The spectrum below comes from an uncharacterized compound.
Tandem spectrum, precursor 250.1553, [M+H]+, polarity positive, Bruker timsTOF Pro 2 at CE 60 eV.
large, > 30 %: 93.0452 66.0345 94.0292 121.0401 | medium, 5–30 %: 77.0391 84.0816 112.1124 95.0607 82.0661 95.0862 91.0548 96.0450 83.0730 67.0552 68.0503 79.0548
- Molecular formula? C13H19N3O2
- SMILES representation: CCC1(CO)CCCN1C(=O)c1cncnc1C
- Common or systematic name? [2-ethyl-1-(4-methylpyrimidine-5-carbonyl)pyrrolidin-2-yl]methanol
